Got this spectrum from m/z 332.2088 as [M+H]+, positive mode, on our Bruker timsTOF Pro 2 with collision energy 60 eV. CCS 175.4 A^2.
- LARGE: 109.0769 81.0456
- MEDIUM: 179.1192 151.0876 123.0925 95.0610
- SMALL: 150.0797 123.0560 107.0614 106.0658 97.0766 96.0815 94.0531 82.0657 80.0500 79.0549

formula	C17H25N5O2
smiles	CCn1cc(C2OCCCC2NC(=O)Cn2nc(C)cc2C)cn1
